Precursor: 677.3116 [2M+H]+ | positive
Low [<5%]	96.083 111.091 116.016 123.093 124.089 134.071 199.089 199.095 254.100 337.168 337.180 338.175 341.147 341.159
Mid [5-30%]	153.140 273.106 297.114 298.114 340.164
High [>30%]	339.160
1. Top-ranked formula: C14H22N6O2S
2. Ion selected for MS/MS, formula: C28H45N12O4S2+
3. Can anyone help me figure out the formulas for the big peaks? 153.140 C9H17N2+
4. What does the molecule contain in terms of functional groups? sulfone; imidazole
5. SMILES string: CC(C)c1cnc(S(=O)(=O)Cc2nnnn2C2CC2)n1C(C)C
6. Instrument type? Bruker timsTOF Pro 2
7. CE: stepped 20/40/60 eV
8. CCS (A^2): 241.3
